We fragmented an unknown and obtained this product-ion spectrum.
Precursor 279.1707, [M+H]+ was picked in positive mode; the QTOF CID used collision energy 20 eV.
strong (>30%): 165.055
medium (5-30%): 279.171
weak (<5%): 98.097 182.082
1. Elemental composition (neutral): C15H22N2O3
2. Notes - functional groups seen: amide, methoxy, secondary amine, benzene ring, piperidine
3. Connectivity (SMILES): C1(NC(=O)c2ccc(OC)cc2OC)CCNCC1C
4. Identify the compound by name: 2,4-dimethoxy-N-(3-methylpiperidin-4-yl)benzamide
